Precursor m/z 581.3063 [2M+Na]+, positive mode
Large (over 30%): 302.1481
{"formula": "C14H21N3O3", "fragments": "302.1481 C14H21N3NaO3+", "instrument": "Bruker timsTOF Pro 2", "collision_energy": "20 eV", "ccs": "293.6"}
